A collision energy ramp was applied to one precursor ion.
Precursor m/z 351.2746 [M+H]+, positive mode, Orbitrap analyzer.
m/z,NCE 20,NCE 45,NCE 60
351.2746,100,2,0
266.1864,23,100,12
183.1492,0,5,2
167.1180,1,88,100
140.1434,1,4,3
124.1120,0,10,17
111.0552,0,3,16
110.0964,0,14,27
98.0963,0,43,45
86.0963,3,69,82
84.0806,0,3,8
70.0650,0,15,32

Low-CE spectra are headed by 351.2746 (C19H35N4O2+); high-CE spectra are headed by 167.1180 (C9H15N2O+).
FRAGMENTS: 266.1864 C14H24N3O2+; 167.1180 C9H15N2O+; 124.1120 C8H14N+; 111.0552 C5H7N2O+; 110.0964 C7H12N+; 98.0963 C6H12N+; 86.0963 C5H12N+; 70.0650 C4H8N+
FORMULA: C19H34N4O2
SMILES: C1CCN(C(C)(C)CNC(=O)C(=O)N2CCC3CCC(C2)N3C)CC1
